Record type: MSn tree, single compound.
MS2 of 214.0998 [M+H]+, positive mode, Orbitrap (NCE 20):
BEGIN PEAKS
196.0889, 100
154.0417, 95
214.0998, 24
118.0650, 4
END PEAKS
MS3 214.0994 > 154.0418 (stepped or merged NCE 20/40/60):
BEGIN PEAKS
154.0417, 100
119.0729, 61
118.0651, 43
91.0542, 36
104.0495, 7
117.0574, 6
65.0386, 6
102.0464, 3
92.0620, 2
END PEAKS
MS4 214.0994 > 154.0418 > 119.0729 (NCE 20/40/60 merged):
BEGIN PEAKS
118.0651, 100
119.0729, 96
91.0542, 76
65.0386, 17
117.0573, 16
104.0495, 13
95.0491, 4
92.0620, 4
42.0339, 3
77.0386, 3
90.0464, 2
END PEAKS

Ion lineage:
C11H17ClNO+ -(C3H8O)-> C8H9ClN+ -(Cl)-> C8H9N+
Question: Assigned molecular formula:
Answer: C11H16ClNO
Question: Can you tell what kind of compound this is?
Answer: Benzene and substituted derivatives / Halobenzenes
Question: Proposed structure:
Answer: CC(C)NCC(O)c1ccccc1Cl
Question: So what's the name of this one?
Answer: Clorprenaline
